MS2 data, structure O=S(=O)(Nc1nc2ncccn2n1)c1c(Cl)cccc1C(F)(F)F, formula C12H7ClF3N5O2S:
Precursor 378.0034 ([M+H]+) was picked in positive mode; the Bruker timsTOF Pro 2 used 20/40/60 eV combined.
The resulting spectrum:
378.004 100 C12H8ClF3N5O2S+
135.054 99
337.991 27 C12H6ClFN5O2S+
271.026 22
236.057 9
274.029 8
357.998 8 C12H7ClF2N5O2S+
208.063 6
CCS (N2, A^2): 170.0
